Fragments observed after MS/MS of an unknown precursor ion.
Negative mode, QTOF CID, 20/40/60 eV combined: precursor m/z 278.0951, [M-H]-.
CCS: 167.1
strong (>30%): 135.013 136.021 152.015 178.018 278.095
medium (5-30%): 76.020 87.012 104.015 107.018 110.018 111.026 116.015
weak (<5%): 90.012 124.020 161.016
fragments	178.018 C8H3FN2O2-; 161.016 C8H2FN2O-; 111.026 C6H4FO-
formula	C13H14FN3O3
rdbe	8
smiles	CC(=O)NC(C)(C)c1noc(-c2ccc(O)cc2F)n1
